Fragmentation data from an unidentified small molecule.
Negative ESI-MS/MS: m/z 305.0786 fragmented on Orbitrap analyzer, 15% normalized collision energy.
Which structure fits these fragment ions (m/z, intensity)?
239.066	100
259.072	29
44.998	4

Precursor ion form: [M+HCOO]-. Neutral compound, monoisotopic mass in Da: 260.0808. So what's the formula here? C10H13FN2O5. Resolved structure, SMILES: CC1(F)C(O)C(CO)OC1n1ccc(=O)[nH]c1=O.
